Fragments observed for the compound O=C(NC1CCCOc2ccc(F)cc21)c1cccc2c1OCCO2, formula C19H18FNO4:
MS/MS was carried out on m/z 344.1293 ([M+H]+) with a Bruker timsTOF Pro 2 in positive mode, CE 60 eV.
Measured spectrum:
> 30 %:
109.045 [C7H6F+] 125.040 [C7H6FO+] 163.039 [C9H7O3+]
5–30 %:
77.039 [C6H5+] 83.029 [C5H4F+] 97.045 [C6H6F+] 107.013 [C6H3O2+] 107.049 [C7H7O+] 115.055 [C9H7+] 117.070 [C9H9+] 137.060 [C8H9O2+] 137.076 [C9H10F+]
≤ 5 %:
91.054 [C7H7+] 93.034 [C6H5O+] 150.048 [C9H7FO+] 165.072 [C10H10FO+]
CCS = 179.5
